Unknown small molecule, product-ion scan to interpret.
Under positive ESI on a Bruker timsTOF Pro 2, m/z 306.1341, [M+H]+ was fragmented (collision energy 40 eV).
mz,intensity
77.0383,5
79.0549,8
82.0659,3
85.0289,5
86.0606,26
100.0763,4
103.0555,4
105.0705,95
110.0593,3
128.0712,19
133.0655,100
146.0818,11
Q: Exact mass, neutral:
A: 305.1263
Q: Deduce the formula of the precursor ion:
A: C16H20NO5+
Q: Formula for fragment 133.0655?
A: C9H9O+
Q: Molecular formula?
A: C16H19NO5
Q: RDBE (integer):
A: 8
Q: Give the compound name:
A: 2-[4-(3,4-dihydro-2H-1-benzopyran-3-carbonyl)morpholin-2-yl]acetic acid
Q: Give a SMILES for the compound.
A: c1ccc2c(c1)OCC(C(=O)N1CCOC(CC(=O)O)C1)C2
